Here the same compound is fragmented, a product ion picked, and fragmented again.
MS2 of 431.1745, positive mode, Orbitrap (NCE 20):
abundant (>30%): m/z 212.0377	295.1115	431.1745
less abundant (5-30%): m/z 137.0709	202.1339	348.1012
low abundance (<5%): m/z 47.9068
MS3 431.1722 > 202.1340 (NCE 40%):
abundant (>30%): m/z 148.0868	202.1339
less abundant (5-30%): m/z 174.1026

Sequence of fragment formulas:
C21H27N4O4S+ -(C9H11NO4S)-> C12H16N3+
Which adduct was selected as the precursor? [M+H]+. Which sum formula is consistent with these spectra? C21H26N4O4S. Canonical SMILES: CN(C)S(=O)(=O)c1ccc(C(=O)N2CCC(n3nc(C4CC4)ccc3=O)CC2)cc1.
